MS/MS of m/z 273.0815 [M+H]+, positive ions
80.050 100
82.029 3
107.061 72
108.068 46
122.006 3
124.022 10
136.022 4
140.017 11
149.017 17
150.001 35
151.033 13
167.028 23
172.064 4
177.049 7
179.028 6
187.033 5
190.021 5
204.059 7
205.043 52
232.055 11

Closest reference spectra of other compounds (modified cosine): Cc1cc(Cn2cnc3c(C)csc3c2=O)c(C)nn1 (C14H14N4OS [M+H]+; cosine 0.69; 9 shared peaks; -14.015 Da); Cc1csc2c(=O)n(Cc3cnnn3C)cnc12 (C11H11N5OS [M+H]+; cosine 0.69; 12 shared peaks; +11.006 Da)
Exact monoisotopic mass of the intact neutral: 272.0732
Which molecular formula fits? C13H12N4OS
Which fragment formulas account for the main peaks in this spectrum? 150.001 C7H4NOS+; 108.068 C6H8N2+; 107.061 C6H7N2+
Can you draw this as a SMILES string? Cc1ncc(Cn2cnc3c(C)csc3c2=O)cn1
Q: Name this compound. 7-methyl-3-[(2-methylpyrimidin-5-yl)methyl]-3H,4H-thieno[3,2-d]pyrimidin-4-one
MS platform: Bruker timsTOF Pro 2
Which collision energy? 40 eV
